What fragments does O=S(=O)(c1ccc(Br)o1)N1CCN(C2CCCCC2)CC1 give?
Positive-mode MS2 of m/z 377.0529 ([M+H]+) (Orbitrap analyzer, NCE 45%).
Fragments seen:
strong (>30%): 55.0540 [C4H7+] 56.0493 [C3H6N+] 83.0601 [C4H7N2+] 83.0852 [C6H11+] 85.0757 [C4H9N2+] 149.0377 [C4H9N2O2S+]
medium (5-30%): 58.0649 [C3H8N+] 84.0678 [C4H8N2+] 112.1117 [C7H14N+] 294.9751 [C8H12BrN2O3S+]
